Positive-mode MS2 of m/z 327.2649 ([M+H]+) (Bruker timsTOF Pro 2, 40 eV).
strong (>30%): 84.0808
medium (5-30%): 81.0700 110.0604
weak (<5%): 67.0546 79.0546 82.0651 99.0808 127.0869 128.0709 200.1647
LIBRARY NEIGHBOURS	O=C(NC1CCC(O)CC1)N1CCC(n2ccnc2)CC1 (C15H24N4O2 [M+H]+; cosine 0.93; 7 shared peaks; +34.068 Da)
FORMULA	C18H34N2O3
FRAGMENTS	110.0604 C6H8NO+, 84.0808 C5H10N+, 81.0700 C6H9+
SMILES	CC(NC(=O)N1CCC(OCC2CCCCO2)CC1)C(C)(C)C
